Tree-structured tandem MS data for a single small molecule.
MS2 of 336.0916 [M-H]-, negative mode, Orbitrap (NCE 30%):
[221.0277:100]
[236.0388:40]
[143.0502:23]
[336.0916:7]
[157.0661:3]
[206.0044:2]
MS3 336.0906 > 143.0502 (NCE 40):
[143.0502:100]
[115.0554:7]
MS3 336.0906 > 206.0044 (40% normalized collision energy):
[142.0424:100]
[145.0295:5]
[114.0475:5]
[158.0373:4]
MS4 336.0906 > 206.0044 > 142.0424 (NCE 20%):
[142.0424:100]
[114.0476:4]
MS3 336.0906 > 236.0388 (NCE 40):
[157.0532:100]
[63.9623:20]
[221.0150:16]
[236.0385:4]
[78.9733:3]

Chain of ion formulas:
C16H18NO5S- -(C6H11NO4S)-> C10H7O-
C16H18NO5S- -(C6H12NO2)-> C10H6O3S- -(O2S)-> C10H6O-
C16H18NO5S- -(C5H8O2)-> C11H10NO3S-
FORMULA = C16H19NO5S
SMILES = COc1ccc(S(=O)(=O)NC(C(=O)O)C(C)C)c2ccccc12
NAME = (2R)-2-(4-methoxynaphthalene-1-sulfonamido)-3-methylbutanoic acid
